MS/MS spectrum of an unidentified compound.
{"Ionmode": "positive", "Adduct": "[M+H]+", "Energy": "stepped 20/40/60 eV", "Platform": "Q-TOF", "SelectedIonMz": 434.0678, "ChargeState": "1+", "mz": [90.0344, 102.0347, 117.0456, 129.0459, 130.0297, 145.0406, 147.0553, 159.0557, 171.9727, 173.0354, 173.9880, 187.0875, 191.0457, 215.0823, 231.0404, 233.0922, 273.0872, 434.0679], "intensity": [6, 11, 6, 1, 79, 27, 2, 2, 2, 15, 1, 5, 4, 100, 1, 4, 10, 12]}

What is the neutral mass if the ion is [M+H]+? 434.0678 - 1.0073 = 433.0605 Da.
For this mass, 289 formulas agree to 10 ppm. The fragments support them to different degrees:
C21H12ClF4N3O 0.0 ppm, 100%
C14H15N3O13 +0.1 ppm, 100%
C16H12FN7O5S +0.1 ppm, 100%
C21H13Cl2N7 -1.0 ppm, 100%
C20H17Cl2N3O4 +2.1 ppm, 100%
Fragment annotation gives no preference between C20H17Cl2N3O4 and C14H15N3O13; C20H17Cl2N3O4 is the formula (+2.1 ppm, RDBE 13).
Going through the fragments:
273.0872 C14H13N2O4+, loss of C6H5Cl2N
215.0823 C12H11N2O2+, loss of C8H7Cl2NO2
187.0875 C11H11N2O+, loss of C9H7Cl2NO3
173.0354 C9H5N2O2+, loss of C11H13Cl2NO2
130.0297 C8H4NO+, loss of C12H14Cl2N2O3
117.0456 C7H5N2+, loss of C13H13Cl2NO4
90.0344 C6H4N+, loss of C14H14Cl2N2O4
Observed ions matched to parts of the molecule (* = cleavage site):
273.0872 *C(=O)COC(=O)c1nn(CCC)c(=O)c2ccccc12
215.0823 *C(=O)c1nn(CCC)c(=O)c2ccccc12
187.0875 *c1nn(CCC)c(=O)c2ccccc12
173.0354 *C(=O)c1nn(*)c(=O)c2ccccc12
The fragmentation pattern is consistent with CCCn1nc(C(=O)OCC(=O)Nc2c(Cl)cccc2Cl)c2ccccc2c1=O, formula C20H17Cl2N3O4.
